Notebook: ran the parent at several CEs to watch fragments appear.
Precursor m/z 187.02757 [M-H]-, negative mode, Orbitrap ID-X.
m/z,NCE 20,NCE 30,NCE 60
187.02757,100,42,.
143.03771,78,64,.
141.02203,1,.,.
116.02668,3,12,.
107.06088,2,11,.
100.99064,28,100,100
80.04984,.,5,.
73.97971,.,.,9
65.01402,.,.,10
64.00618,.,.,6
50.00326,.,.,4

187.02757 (C7H8ClN2O2-) dominates at low energy and 100.99064 (C3H2ClN2-) at high energy.
FORMULA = C7H9ClN2O2
SMILES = CCC(C(=O)O)n1cc(Cl)cn1
